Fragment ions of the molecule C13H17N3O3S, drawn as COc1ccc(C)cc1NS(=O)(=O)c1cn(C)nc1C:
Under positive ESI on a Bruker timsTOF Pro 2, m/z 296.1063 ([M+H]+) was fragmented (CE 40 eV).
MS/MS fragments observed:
91.055	6
93.058	24
94.065	20
95.061	12
96.069	46
108.081	11
122.060	100
137.084	15
CCS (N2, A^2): 166.4
